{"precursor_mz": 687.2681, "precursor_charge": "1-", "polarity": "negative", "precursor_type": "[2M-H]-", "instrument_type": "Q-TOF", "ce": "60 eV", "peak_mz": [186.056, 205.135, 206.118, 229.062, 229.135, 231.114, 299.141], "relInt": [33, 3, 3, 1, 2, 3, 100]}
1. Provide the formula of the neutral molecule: C18H20N2O5
2. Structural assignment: CCC(C)(C)NC(=O)c1ccc(NC(=O)c2ccc(C(=O)O)o2)cc1
